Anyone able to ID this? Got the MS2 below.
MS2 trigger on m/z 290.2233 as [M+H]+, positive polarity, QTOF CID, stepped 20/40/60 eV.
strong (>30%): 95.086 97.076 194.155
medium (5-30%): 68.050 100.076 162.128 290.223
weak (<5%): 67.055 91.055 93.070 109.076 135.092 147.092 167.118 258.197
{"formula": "C17H27N3O", "smiles": "COC1CC(c2nc(C)c(C)[nH]2)N(CC2=CCCCC2)C1"}
